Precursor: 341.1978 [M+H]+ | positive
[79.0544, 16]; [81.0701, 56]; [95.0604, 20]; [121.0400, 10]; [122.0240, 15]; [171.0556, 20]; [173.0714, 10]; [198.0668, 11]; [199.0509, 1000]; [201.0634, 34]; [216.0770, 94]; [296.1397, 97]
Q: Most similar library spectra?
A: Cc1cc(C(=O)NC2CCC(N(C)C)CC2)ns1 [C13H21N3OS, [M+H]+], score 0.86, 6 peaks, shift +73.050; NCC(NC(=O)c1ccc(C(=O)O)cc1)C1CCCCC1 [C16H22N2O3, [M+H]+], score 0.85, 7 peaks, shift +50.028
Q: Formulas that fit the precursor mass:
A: C19H24N4O2 (+1.8 ppm), C15H29FO7 (+2.3 ppm), C16H34ClO3P (-8.5 ppm), C15H20N10 (+9.7 ppm); 37 CHNOPSFCl formulas within 10 ppm
Q: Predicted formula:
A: C19H24N4O2
Q: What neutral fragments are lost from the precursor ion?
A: C2H7N (dimethylamine or ethylamine) to 296.1397
Q: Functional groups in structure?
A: amide; tertiary amine; pyridine
Q: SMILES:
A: CN(C)C1(CNC(=O)c2cccnc2Oc2cccnc2)CCCC1
Q: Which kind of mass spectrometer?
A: Bruker timsTOF Pro 2
Q: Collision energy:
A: 40 eV
Q: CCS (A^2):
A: 186.6
